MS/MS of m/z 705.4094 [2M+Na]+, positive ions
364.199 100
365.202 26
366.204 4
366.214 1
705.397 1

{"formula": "C20H27N3O2", "fragments": "364.199 C20H27N3NaO2+", "rdbe": "9", "instrument": "Bruker timsTOF Pro 2", "collision_energy": "20 eV", "ccs": "256.3"}
